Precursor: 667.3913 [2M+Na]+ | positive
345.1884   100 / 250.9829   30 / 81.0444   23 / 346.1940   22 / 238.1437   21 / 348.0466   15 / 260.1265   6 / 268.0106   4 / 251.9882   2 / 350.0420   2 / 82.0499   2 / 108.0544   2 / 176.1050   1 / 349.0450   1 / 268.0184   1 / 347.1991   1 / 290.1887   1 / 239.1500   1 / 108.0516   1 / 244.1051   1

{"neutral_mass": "322.2005", "formula": "C16H26N4O3", "fragments": "81.0444 C4H5N2+", "smiles": "CC1N(C(=O)CCc2nc(N(C)C)no2)CCC12CCOCC2", "name": "3-[3-(dimethylamino)-1,2,4-oxadiazol-5-yl]-1-{1-methyl-8-oxa-2-azaspiro[4.5]decan-2-yl}propan-1-one", "instrument": "Bruker timsTOF Pro 2", "collision_energy": "60 eV", "ccs": "254.1"}
